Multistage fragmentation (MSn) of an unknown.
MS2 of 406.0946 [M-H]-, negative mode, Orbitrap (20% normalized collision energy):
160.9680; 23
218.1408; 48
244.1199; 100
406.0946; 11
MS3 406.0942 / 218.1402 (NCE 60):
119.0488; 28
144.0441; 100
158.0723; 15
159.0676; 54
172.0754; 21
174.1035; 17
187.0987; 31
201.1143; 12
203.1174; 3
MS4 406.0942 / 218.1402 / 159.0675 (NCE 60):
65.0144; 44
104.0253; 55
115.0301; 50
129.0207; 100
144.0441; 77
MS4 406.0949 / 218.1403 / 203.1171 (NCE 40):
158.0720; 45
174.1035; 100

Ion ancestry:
C17H18Cl2N7O-, minus C6H2Cl2N2O gives C11H16N5-, minus C3H9N gives C8H7N4-
C17H18Cl2N7O-, minus C6H2Cl2N2O gives C11H16N5-, minus CH3 gives C10H13N5-
Q: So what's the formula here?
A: C17H19Cl2N7O
Q: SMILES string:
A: Cc1nn(C)c2nc(NNC(=O)Nc3cc(Cl)nc(Cl)c3)cc(C(C)C)c12
